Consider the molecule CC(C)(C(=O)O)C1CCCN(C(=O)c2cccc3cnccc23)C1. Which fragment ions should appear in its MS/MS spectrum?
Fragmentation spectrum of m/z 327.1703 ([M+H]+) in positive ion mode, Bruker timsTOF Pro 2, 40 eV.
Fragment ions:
129.058	16	C9H7N+
130.065	12	C9H8N+
143.073	25
156.045	41	C10H6NO+
158.060	100	C10H8NO+
185.071	11	C11H9N2O+
239.118	10	C15H15N2O+
327.170	54	C19H23N2O3+
